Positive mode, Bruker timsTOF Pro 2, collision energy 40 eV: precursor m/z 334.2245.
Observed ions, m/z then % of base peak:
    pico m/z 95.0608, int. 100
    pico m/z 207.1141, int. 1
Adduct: [M+H]+
What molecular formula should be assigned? C17H27N5O2
Connectivity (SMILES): CNC(=O)C1(C(=O)N2CCCN(Cc3cnn(C)c3)CC2)CCC1
